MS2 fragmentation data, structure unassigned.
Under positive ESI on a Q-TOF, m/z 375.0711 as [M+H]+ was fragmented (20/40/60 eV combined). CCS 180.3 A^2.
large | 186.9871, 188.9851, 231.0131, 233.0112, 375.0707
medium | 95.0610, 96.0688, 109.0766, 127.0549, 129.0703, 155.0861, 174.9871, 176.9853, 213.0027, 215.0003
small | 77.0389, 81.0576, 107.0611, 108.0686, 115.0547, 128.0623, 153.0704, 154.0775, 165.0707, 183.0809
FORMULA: C18H19BrN2O2
SMILES: Cc1nn(CC(O)COc2ccc3ccccc3c2)c(C)c1Br
NAME: 1-(4-bromo-3,5-dimethyl-1H-pyrazol-1-yl)-3-(naphthalen-2-yloxy)propan-2-ol
